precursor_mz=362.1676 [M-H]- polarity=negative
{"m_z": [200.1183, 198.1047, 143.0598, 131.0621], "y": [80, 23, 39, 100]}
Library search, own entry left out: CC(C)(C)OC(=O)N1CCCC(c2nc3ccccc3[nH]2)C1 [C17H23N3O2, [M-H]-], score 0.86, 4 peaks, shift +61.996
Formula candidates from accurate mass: C22H22FN3O (+0.5 ppm), C12H20F3N9O (+1.6 ppm), C14H23F2N5O4 (+8.4 ppm), C11H28Cl2FN7O (+8.9 ppm), C12H25F4N5OS (+9.0 ppm); 54 CHNOPSFCl formulas within 10 ppm
Top-ranked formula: C22H22FN3O
Formula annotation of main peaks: 200.1183 C12H14N3-; 143.0598 C9H7N2-
Q: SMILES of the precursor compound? O=C(C1CC1c1ccc(F)cc1)N1CCCC(c2nc3ccccc3[nH]2)C1
What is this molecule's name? 2-{1-[2-(4-fluorophenyl)cyclopropanecarbonyl]piperidin-3-yl}-1H-1,3-benzodiazole
Instrument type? Bruker timsTOF Pro 2
Which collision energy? 60 eV
Collision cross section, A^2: 210.3
